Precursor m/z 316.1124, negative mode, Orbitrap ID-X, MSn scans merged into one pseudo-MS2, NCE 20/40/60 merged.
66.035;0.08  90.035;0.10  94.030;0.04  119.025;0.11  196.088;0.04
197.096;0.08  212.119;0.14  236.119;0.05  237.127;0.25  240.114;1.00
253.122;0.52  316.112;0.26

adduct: [M-H]-
candidate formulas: C16H19N3O2S (-0.4 ppm), C8H21ClFN7OS (-1.3 ppm), C14H21FNO4P (+1.4 ppm), C11H22F2NO5P (-2.2 ppm), C11H19F4N3OS (+3.7 ppm); 24 CHNOPSFCl formulas within 5 ppm
formula: C16H19N3O2S
groups: sulfone, aniline nitrogen, benzene ring, pyrimidine
smiles: CCc1cc(Nc2ccc(S(C)(=O)=O)cc2)nc(C2CC2)n1
